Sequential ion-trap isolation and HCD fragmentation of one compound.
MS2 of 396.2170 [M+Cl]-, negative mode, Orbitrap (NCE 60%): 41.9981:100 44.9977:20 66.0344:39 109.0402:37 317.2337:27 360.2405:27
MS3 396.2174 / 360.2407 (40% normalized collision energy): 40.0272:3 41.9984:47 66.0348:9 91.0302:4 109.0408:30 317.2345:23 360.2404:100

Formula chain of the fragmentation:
C19H31ClN5O2-, minus ClH gives C19H30N5O2-
Q: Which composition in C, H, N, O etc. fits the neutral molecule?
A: C19H31N5O2
Q: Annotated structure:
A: CN1CCC(N2CCC(CCNC(=O)c3ccc(C(N)=O)[nH]3)CC2)CC1
